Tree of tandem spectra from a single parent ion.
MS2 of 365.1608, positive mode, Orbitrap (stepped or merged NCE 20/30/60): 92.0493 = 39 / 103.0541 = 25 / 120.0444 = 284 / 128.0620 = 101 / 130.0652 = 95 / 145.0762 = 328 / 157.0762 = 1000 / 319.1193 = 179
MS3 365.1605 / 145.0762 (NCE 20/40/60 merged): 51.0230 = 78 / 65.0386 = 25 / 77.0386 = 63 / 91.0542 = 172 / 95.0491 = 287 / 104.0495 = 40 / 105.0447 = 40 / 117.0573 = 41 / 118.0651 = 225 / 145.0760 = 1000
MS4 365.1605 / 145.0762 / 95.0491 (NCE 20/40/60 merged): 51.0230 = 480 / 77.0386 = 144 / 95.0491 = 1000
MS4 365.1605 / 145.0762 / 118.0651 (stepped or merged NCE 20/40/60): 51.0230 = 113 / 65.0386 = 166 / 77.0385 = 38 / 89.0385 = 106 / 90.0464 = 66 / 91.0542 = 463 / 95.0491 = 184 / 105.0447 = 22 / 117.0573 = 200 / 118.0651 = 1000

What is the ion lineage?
C20H21N4O3+, minus C11H12N2O3 gives C9H9N2+, minus CHN gives C8H8N+
ADDUCT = [M+H]+
FORMULA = C20H20N4O3
SMILES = CCOC(=O)c1ccc(NC(=O)NCc2ccc(-n3cccn3)cc2)cc1
NAME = Ethyl 4-((4-pyrazol-1-ylphenyl)methylcarbamoylamino)benzoate
